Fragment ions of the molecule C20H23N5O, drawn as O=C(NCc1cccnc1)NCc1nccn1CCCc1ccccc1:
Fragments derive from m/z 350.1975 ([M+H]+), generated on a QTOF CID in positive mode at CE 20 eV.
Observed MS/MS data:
ABUNDANT (over 30%): 199.1236; 216.1502; 242.1293; 350.1982
Ion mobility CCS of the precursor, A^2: 181.9
